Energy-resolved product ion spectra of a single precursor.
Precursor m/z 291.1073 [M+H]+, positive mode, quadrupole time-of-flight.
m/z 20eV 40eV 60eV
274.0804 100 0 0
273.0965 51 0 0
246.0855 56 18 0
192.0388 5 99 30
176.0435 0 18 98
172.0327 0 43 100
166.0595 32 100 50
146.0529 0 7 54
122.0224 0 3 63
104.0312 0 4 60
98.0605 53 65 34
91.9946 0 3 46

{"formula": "C11H13F3N4O2", "smiles": "Cn1nc(NC(=O)C2CCC2C(N)=O)cc1C(F)(F)F"}
